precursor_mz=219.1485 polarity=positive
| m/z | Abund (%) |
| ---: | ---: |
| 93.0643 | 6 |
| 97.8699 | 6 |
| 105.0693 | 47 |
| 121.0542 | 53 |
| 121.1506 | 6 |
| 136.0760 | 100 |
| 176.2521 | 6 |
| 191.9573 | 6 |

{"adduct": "[M+H-CH3OH]+", "formula": "C14H22N2O2", "smiles": "C(=O)(NC1CCC1COC)c1ccn(C)c1CC", "instrument": "Bruker timsTOF Pro 2", "collision_energy": "40 eV", "ccs": "147.8"}
